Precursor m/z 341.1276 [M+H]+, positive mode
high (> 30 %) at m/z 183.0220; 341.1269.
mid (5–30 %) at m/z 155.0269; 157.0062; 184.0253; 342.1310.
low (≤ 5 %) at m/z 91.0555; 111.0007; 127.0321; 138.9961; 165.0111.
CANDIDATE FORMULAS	C16H21ClN2O4 (+3.9 ppm), C13H23F2N2O2PS (+5.1 ppm), C11H18F6N2O3 (-5.4 ppm); 73 CHNOPSFCl formulas within 10 ppm
FORMULA	C16H21ClN2O4
FRAGMENTS	157.0062 C7H6ClO2+; 155.0269 C8H8ClO+; 111.0007 C6H4Cl+; 91.0555 C7H7+
DIAGNOSTIC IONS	91.0555 = benzyl/tropylium
NAME	2-{1-[(7-chloro-2,3-dihydro-1,4-benzodioxin-6-yl)methyl]-3-hydroxypiperidin-3-yl}acetamide
SMILES	NC(=O)CC1(O)CCCN(Cc2cc3c(cc2Cl)OCCO3)C1
INSTRUMENT	Bruker timsTOF Pro 2
COLLISION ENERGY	20/40/60 eV combined
